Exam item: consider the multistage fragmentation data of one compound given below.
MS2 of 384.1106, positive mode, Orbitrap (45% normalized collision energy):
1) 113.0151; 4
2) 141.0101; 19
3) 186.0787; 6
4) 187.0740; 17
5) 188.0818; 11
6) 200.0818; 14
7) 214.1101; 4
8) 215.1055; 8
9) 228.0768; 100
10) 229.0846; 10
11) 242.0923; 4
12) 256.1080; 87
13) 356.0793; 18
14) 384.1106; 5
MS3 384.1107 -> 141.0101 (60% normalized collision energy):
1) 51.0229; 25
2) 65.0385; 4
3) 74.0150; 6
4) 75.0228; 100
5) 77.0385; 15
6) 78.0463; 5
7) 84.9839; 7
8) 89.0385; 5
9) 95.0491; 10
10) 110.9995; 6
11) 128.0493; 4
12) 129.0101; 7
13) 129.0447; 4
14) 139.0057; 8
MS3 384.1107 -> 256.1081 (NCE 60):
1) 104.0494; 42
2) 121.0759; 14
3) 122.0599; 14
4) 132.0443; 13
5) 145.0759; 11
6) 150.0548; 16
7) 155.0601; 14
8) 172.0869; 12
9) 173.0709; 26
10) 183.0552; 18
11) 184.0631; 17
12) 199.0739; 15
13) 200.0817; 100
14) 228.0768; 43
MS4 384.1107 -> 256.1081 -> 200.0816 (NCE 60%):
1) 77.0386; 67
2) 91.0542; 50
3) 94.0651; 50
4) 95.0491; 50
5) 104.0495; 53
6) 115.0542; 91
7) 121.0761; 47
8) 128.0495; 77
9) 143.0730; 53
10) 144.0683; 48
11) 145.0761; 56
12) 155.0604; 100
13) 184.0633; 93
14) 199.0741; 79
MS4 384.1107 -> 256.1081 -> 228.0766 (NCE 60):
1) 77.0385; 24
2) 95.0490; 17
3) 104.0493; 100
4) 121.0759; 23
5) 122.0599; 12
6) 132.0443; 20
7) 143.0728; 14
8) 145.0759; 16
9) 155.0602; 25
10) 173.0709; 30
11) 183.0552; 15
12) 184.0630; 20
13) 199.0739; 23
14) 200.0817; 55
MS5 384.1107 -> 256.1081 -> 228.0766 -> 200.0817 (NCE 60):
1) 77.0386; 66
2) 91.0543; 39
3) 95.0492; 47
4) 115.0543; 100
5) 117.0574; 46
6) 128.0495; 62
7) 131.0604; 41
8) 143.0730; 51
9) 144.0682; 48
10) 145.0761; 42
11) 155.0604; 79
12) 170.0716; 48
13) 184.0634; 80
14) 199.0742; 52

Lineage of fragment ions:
C20H19ClN3O3+ -(C13H13N3O2)-> C7H6ClO+
C20H19ClN3O3+ -(C6H5ClO)-> C14H14N3O2+ -(C3H4O)-> C11H10N3O+
C20H19ClN3O3+ -(C6H5ClO)-> C14H14N3O2+ -(C2H4)-> C12H10N3O2+ -(CO)-> C11H10N3O+
How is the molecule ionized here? [M+H]+. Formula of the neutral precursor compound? C20H18ClN3O3. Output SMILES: CCOc1ccc(-c2cccc(NC(=O)COc3ccc(Cl)cc3)c2)nn1.
